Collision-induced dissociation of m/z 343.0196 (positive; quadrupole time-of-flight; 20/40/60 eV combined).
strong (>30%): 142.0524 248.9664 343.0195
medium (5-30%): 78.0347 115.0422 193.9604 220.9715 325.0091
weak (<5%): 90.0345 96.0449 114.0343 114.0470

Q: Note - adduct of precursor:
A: [M+H]+
Q: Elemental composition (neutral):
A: C15H11BrN4O
Q: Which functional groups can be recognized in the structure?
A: amide, benzene ring, pyridine, pyrazole, aryl bromide
Q: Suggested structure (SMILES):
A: N(C(=O)c1ccc(-n2cc(Br)cn2)cc1)c1ccccn1
Q: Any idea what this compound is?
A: 4-(4-bromo-1H-pyrazol-1-yl)-N-(pyridin-2-yl)benzamide
